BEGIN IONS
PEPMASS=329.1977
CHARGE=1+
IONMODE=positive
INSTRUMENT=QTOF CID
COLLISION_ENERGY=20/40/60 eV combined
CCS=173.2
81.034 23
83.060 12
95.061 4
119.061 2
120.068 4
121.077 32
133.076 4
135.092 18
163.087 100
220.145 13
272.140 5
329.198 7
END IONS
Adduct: [M+H]+
Neutral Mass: 328.1899
Formula: C18H24N4O2
Precursor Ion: C18H25N4O2+
Fragments: 163.087 C9H11N2O+, 121.077 C7H9N2+, 81.034 C5H5O+
Smiles: Cn1ccnc1C1C(CNCc2ccco2)CCC(=O)N1C1CC1
